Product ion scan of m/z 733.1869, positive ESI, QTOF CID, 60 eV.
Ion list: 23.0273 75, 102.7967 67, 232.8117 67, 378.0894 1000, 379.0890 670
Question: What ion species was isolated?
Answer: [2M+Na]+
Question: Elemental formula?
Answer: C18H17N3O3S
Question: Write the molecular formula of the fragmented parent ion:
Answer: C36H34N6NaO6S2+
